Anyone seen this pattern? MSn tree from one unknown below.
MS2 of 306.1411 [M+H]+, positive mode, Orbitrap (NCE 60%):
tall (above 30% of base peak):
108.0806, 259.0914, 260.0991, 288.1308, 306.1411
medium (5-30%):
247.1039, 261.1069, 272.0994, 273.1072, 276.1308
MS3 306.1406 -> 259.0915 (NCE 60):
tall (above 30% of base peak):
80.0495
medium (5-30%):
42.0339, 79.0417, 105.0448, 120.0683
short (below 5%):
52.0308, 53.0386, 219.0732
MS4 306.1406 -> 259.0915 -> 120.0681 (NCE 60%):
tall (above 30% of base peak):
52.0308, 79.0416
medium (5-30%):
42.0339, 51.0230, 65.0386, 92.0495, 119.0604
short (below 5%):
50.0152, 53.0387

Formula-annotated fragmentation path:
C16H18F2N3O+ -(C2H7O)-> C14H11F2N3+ -(C7H3F2N)-> C7H8N2+
{"formula": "C16H17F2N3O", "smiles": "Cc1nc(Nc2ccc(F)cc2F)cc(C2CCOCC2)n1", "name": "N-(2,4-difluorophenyl)-2-methyl-6-(oxan-4-yl)pyrimidin-4-amine"}
